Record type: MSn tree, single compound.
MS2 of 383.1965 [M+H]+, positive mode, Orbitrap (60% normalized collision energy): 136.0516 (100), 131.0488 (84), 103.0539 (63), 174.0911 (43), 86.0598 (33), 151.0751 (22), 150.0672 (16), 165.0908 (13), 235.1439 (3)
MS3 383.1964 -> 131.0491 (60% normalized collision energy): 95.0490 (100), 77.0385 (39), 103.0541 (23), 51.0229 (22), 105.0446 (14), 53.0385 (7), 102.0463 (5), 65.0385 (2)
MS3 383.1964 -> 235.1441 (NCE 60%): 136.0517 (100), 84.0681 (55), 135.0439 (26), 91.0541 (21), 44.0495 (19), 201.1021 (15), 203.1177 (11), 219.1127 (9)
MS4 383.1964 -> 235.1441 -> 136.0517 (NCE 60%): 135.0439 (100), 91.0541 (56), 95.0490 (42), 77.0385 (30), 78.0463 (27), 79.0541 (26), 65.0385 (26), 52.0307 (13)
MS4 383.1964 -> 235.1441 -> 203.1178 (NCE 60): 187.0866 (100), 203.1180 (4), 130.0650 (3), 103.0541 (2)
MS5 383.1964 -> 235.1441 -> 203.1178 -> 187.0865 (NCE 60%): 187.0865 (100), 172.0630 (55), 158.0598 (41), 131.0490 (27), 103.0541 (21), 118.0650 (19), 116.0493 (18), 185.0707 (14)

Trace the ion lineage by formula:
C22H27N2O4+ -(C13H20N2O3)-> C9H7O+
C22H27N2O4+ -(C9H8O2)-> C13H19N2O2+ -(C5H11N2)-> C8H8O2+
C22H27N2O4+ -(C9H8O2)-> C13H19N2O2+ -(CH4O)-> C12H15N2O+ -(CH4)-> C11H11N2O+
1. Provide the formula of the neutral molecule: C22H26N2O4
2. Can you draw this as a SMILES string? COc1cccc(CCC(=O)N2CCNC(=O)CC2c2ccccc2)c1OC
